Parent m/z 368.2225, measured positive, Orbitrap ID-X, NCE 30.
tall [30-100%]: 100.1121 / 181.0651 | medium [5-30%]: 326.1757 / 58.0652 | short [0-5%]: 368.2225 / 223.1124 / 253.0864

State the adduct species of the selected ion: [M]+. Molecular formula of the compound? C23H30NO3+. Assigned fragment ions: 326.1757 C20H24NO3+, 181.0651 C13H9O+, 100.1121 C6H14N+. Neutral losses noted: C3H6 (propene) to 326.1757. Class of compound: 1-benzopyrans. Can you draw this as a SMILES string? CC(C)[N+](C)(CCOC(=O)C1c2ccccc2Oc2ccccc21)C(C)C. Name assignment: propantheline.
